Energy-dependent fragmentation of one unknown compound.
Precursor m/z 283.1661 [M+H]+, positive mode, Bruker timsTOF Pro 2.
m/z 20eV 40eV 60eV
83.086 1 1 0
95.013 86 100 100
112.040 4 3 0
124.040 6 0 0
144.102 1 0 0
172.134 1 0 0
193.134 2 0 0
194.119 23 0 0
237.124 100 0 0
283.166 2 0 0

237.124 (C12H17N2O3+) dominates at low energy and 95.013 (C5H3O2+) at high energy.
1. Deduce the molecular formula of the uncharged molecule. C14H22N2O4
2. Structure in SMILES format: CCOC(=O)NC(CNC(=O)c1ccco1)CC(C)C
